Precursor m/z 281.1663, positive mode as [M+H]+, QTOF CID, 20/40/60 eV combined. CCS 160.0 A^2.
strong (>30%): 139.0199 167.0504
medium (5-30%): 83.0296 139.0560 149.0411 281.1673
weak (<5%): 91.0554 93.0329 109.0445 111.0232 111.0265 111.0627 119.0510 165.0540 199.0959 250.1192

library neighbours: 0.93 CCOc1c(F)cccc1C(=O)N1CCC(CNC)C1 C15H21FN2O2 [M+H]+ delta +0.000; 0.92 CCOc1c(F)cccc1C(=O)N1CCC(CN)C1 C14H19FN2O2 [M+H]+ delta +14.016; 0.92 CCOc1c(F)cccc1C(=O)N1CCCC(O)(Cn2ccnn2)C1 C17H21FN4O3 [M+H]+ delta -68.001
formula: C15H21FN2O2
fragments: 167.0504 C9H8FO2+, 149.0411 C9H6FO+, 139.0560 C8H8FO+, 139.0199 C7H4FO2+, 111.0265 C6H4FO+, 109.0445 C7H6F+, 93.0329 C6H5O+, 83.0296 C5H4F+
diagnostic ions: 109.0445 = fluorobenzyl
groups: amide, secondary amine, benzene ring, piperidine, aryl fluoride
smiles: CCOc1c(F)cccc1C(=O)N1CCC(NC)CC1
